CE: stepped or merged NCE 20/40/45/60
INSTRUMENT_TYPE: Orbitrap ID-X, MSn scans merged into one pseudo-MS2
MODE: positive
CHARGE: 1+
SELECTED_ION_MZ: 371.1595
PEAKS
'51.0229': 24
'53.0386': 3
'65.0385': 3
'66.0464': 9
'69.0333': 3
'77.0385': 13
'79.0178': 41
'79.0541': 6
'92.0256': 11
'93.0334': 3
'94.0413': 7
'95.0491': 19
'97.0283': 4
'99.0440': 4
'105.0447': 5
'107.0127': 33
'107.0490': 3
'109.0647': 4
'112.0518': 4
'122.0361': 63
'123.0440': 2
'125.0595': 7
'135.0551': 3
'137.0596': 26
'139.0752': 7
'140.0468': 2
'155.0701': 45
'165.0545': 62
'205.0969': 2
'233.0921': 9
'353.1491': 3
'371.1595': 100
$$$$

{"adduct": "[M+H]+", "neutral_mass": "370.1529", "precursor_ion": "C20H23N2O5+", "formula": "C20H22N2O5", "smiles": "COc1cc(OC)cc(C(=O)Nc2ccc(N3CCCC3=O)c(OC)c2)c1"}
